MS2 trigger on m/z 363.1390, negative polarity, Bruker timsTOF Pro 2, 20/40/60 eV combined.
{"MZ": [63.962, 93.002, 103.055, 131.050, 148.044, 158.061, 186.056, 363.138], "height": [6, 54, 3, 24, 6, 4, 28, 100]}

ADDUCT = [M-H]-
FRAGMENTS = 186.056 C11H8NO2-; 148.044 C5H10NO2S-; 131.050 C9H7O-; 93.002 C2H5O2S-; 63.962 O2S-
FORMULA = C18H24N2O4S
SMILES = CCS(=O)(=O)C1CCN(C(=O)NCc2oc3ccccc3c2C)CC1
